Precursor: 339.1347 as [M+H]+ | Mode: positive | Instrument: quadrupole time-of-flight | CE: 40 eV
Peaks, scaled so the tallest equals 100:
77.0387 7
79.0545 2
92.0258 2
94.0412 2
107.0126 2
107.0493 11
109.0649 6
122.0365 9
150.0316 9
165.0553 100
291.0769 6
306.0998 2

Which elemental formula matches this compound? C19H18N2O4. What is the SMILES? COc1ccc(OC)c(C(=O)Nc2cccc3c(OC)ccnc23)c1. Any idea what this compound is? 2,5-dimethoxy-N-(4-methoxyquinolin-8-yl)benzamide.
